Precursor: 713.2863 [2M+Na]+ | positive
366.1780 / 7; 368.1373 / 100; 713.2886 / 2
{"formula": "C21H19N3O2", "precursor_ion": "C42H38N6NaO4+", "instrument": "Bruker timsTOF Pro 2", "collision_energy": "stepped 20/40/60 eV", "ccs": "266.5"}
